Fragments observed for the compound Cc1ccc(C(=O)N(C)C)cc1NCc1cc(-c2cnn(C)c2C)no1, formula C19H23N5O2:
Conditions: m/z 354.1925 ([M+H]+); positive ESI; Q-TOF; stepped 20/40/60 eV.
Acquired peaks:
354.1928:110[C19H24N5O2+] 309.1355:999[C17H17N4O2+] 281.1402:67[C16H17N4O+] 198.1031:38[C12H12N3+] 191.1184:135[C11H15N2O+] 177.0903:37 176.0838:30[C9H10N3O+] 162.0666:38[C8H8N3O+] 148.0809:114 144.0810:163[C10H10N+] 143.0731:34[C10H9N+] 134.0709:69[C7H8N3+] 132.0813:37[C9H10N+] 122.0719:37[C6H8N3+] 121.0774:41 120.0811:92[C8H10N+] 118.0653:51[C8H8N+] 117.0576:29[C8H7N+] 91.0546:36[C7H7+]
